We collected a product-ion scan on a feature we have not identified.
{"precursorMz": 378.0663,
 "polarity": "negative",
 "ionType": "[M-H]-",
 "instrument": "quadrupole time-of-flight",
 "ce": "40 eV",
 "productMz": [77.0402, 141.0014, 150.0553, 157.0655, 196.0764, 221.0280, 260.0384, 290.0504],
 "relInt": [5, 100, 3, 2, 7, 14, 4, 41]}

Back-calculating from [M-H]-, 378.0663 + 1.0073 yields a neutral mass of 379.0736 Da.
Mass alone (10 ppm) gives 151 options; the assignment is C17H17NO7S, error +2.6 ppm, RDBE 10.
Observed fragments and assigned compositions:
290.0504 C14H12NO4S-, loss of C3H4O3
260.0384 C13H10NO3S-, loss of C4H6O4
221.0280 C11H9O3S-, loss of C6H7NO4
141.0014 C6H5O2S-, loss of C11H11NO5
77.0402 C6H5-, loss of C11H11NO7S
Cleaved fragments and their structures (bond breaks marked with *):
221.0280 *c1occc1CS(=O)(=O)c1ccccc1
141.0014 *S(=O)(=O)c1ccccc1
77.0402 *c1ccccc1
Compound: O=C(O)C1CN(C(=O)c2occc2CS(=O)(=O)c2ccccc2)CCO1; Formula: C17H17NO7S
